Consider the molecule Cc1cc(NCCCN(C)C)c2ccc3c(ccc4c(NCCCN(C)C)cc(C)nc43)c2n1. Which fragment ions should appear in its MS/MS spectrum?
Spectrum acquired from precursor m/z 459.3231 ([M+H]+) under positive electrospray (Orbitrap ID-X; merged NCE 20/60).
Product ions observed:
mass | 58.065 | 86.096 | 286.135 | 314.166 | 341.177 | 386.236 | 414.267 | 459.324
I(rel) | 74 | 100 | 3 | 2 | 2 | 2 | 2 | 24
